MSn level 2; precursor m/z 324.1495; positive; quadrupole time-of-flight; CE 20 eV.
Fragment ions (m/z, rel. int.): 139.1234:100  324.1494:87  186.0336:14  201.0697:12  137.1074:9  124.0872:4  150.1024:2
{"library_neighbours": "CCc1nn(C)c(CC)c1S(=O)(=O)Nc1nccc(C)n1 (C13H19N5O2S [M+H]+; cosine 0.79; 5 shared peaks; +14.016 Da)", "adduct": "[M+H]+", "formula": "C14H21N5O2S", "fragments": "201.0697 C8H13N2O2S+, 139.1234 C8H15N2+, 137.1074 C8H13N2+, 124.0872 C6H10N3+", "smiles": "Cc1cc(C)nc(NS(=O)(=O)c2c(CC)nn(C)c2CC)n1"}
